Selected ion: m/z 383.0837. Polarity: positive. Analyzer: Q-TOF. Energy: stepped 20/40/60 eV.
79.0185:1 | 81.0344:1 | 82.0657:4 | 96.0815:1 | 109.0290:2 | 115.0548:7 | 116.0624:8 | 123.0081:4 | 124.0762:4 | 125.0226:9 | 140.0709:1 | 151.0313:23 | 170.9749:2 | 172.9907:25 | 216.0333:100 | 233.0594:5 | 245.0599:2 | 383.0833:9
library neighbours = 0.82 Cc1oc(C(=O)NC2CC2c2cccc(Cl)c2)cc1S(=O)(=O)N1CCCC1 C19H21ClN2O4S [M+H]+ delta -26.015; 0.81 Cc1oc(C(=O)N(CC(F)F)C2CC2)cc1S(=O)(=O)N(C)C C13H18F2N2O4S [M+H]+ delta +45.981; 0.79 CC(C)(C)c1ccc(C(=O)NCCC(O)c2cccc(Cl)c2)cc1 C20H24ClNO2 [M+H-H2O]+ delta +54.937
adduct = [M+H]+
candidate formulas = C10H10F4N8O4 (+0.8 ppm), C13H17F6O4P (-1.2 ppm), C17H19ClN2O4S (+2.7 ppm), C13H9F3N8O3 (+3.8 ppm), C12H21F3O6S2 (+8.5 ppm); 188 CHNOPSFCl formulas within 10 ppm
formula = C17H19ClN2O4S
fragments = 216.0333 C8H10NO4S+, 172.9907 C6H5O4S+, 151.0313 C9H8Cl+, 124.0762 C7H10NO+, 116.0624 C9H8+, 115.0548 C9H7+, 82.0657 C5H8N+
name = N-[(1R,2S)-2-(3-chlorophenyl)cyclopropyl]-4-(dimethylsulfamoyl)-5-methylfuran-2-carboxamide
smiles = Cc1oc(C(=O)NC2CC2c2cccc(Cl)c2)cc1S(=O)(=O)N(C)C
